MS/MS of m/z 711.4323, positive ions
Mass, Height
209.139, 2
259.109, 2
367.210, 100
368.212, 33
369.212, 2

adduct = [2M+Na]+
neutral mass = 344.2212
formula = C19H28N4O2
groups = amide, methoxy, pyrrolidine
smiles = COC1CC(c2nc(C3CC3)n[nH]2)N(C(=O)C=C2CCC(C)CC2)C1
instrument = Bruker timsTOF Pro 2
collision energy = 60 eV
ccs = 271.7
